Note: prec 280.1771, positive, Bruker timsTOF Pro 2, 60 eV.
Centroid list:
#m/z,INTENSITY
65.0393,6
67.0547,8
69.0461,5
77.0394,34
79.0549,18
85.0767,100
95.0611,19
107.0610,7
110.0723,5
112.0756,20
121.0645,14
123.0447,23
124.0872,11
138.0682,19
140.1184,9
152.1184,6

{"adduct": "[M+H]+", "fragments": "138.0682 C6H8N3O+; 95.0611 C5H7N2+; 85.0767 C4H9N2+", "formula": "C13H21N5O2", "rdbe": "6", "smiles": "c1(C)nn(CC)c(C)c1NC(=O)CN1CCNCC1=O", "name": "N-(1-ethyl-3,5-dimethyl-1H-pyrazol-4-yl)-2-(2-oxopiperazin-1-yl)acetamide"}
